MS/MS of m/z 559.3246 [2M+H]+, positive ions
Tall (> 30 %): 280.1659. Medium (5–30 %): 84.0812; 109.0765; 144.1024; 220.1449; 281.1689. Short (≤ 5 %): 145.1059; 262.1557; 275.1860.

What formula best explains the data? C14H21N3O3. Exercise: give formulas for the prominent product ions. 280.1659 C14H22N3O3+, 220.1449 C12H18N3O+, 144.1024 C7H14NO2+, 109.0765 C6H9N2+, 84.0812 C5H10N+. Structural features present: carboxylic acid, amide, piperidine, pyrazole. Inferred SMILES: Cc1n[nH]c(C)c1CC(=O)N1CCCCC1CC(=O)O. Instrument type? Bruker timsTOF Pro 2. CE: stepped 20/40/60 eV. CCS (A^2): 227.2.
